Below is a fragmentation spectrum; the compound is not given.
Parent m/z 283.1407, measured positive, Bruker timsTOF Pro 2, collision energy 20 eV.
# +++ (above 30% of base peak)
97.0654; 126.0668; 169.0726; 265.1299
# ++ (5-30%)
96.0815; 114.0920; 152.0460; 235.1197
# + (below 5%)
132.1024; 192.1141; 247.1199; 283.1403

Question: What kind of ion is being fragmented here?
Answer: [M+H]+
Question: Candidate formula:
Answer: C12H18N4O4
Question: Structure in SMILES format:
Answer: COc1cncnc1NC(=O)NCC1(O)CCOCC1
Question: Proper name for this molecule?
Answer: 1-[(4-hydroxyoxan-4-yl)methyl]-3-(5-methoxypyrimidin-4-yl)urea
